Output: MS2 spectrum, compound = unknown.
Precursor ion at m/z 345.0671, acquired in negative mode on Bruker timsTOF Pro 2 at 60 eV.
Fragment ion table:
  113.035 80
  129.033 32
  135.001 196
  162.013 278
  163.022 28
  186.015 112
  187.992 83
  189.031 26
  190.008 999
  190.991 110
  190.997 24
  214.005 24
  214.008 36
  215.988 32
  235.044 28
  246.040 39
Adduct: [M-H]-
Precursor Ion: C15H13N4O4S-
Fragments: 190.991 C8H3N2O2S-, 190.008 C8H4N3OS-, 162.013 C7H4N3S-
Formula: C15H14N4O4S
Rdbe: 11
Smiles: CCOC(=O)Nc1nc2ccc(NC(=O)c3cc(C)no3)cc2s1
